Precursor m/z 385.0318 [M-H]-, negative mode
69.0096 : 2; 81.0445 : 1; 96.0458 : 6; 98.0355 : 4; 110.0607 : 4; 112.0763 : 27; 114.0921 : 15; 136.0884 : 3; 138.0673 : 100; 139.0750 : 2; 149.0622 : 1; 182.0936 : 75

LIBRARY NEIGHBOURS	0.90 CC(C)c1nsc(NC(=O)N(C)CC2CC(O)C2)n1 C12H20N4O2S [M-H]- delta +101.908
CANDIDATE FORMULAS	C18H9ClF2N4O2 (+2.2 ppm), C15H16Cl2N4O2S (+5.1 ppm), C20H16Cl2N2S (-5.3 ppm), C17H17Cl2FN2OS (-8.3 ppm); 226 CHNOPSFCl formulas within 10 ppm
FORMULA	C15H16Cl2N4O2S
SMILES	c1(-c2nnc(NC(=O)N(C)CC3CC(O)C3)s2)cc(Cl)cc(Cl)c1
NAME	1-[5-(3,5-dichlorophenyl)-1,3,4-thiadiazol-2-yl]-3-methyl-3-{[(1s,3s)-3-hydroxycyclobutyl]methyl}urea
INSTRUMENT	Bruker timsTOF Pro 2
COLLISION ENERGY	60 eV
CCS	193.2
